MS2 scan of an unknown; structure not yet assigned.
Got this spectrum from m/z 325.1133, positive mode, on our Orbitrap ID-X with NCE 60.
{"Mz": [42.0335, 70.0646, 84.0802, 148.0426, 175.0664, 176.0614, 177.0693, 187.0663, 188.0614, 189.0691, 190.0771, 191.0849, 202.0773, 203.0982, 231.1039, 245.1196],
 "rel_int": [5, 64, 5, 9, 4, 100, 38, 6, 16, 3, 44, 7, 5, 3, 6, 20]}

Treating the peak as [M+H]+ leaves a neutral of 325.1133 - 1.0073 = 324.1060 Da.
Mass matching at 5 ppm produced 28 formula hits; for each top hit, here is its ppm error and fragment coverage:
C15H21N2O2PS -0.3 ppm, 100%
C12H11F3N8 +0.5 ppm, 94%
C14H17FN4O2S +1.2 ppm, 100%
C12H22FN2O3PS -3.9 ppm, 96%
C19H14F2N2O -4.3 ppm, 100%
C14H17FN4O2S and C19H14F2N2O tie on the fragments. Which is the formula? C14H17FN4O2S (+1.2 ppm, RDBE 8).
With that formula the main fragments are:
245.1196 C13H14FN4+, loss of CH4O2S
231.1039 C12H12FN4+, loss of C2H6O2S
190.0771 C10H9FN3+, loss of C4H9NO2S
188.0614 C10H7FN3+, loss of C4H11NO2S
187.0663 C11H8FN2+, loss of C3H10N2O2S
177.0693 C6H13N2O2S+, loss of C8H5FN2
176.0614 C9H7FN3+, loss of C5H11NO2S
148.0426 C5H10NO2S+, loss of C9H8FN3
70.0646 C4H8N+, loss of C10H10FN3O2S; pyrrolinium (proline/pyrrolidine immonium)
Structural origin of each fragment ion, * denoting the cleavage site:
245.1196 *N(C)C1CCN(c2ncnc3ccc(F)cc23)C1
231.1039 *N(*)C1CCN(c2ncnc3ccc(F)cc23)C1
177.0693 *N1CCC(N(C)S(C)(=O)=O)C1
70.0646 *C1CCN(*)C1
All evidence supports C14H17FN4O2S with the connectivity CS(=O)(=O)N(C)C1CCN(c2ncnc3ccc(F)cc23)C1.
